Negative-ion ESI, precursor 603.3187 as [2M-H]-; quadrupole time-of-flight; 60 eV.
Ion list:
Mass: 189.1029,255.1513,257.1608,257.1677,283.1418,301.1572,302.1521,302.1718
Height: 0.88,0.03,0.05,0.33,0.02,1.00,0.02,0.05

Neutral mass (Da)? 302.1630
MolecularFormula: C17H22N2O3
Label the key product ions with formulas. 301.1572 C17H21N2O3-, 257.1677 C16H21N2O-, 255.1513 C16H19N2O-, 189.1029 C11H13N2O-
Translate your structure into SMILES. C1(C(=O)O)CC2CC(NC(=O)c3cccc(C(C)C)n3)C2C1
Give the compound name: rac-(1R,5R,6S)-6-[6-(propan-2-yl)pyridine-2-amido]bicyclo[3.2.0]heptane-3-carboxylic acid
